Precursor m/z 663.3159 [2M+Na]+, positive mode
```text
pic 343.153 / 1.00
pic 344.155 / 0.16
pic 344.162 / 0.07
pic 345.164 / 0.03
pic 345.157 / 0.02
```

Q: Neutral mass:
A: 320.1637
Q: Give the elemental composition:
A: C19H20N4O
Q: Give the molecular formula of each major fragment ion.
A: 343.153 C19H20N4NaO+
Q: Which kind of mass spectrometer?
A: Bruker timsTOF Pro 2
Q: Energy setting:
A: 20 eV
Q: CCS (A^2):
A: 253.7
